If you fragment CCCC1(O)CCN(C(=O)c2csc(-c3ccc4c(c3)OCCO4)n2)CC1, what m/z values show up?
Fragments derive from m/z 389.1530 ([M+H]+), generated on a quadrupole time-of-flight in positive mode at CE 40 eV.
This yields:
{"data": [[109.1019, 2], [167.0171, 3], [174.0560, 6], [218.0279, 9], [246.0225, 100], [263.0486, 2], [264.0339, 11], [275.0492, 5]]}
CCS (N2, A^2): 198.4
